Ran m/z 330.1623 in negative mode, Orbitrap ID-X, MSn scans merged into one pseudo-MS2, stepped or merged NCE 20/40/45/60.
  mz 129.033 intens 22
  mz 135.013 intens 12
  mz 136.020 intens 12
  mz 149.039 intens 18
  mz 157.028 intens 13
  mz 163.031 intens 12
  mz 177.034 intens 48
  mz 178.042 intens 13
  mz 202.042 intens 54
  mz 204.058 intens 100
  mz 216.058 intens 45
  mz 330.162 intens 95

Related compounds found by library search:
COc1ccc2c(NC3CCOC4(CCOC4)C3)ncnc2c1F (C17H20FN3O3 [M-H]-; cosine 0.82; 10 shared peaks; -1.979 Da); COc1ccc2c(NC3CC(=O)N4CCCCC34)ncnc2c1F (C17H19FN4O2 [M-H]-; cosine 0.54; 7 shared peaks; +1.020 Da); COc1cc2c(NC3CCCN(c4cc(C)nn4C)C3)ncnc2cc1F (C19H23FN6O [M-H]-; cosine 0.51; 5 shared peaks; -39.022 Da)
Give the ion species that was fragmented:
[M-H]-
Theoretical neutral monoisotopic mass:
331.1696
Formulas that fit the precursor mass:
C18H22FN3O2 (-0.1 ppm), C10H24ClF2N7O (-1.0 ppm), C10H26FN5O4S (+1.9 ppm); 16 CHNOPSFCl formulas within 5 ppm
Anyone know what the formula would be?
C18H22FN3O2
Annotated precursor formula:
C18H21FN3O2-
Annotate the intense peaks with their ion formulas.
216.058 C11H7FN3O-, 204.058 C10H7FN3O-, 202.042 C10H5FN3O-, 178.042 C8H5FN3O-, 163.031 C8H4FN2O-, 157.028 C8H3N3O-
Q: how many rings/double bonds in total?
9
Present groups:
methoxy, benzene ring, pyrimidine, aryl fluoride
Resolved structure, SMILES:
COc1ccc2c(NC3CCOC4(CCCC4)C3)ncnc2c1F
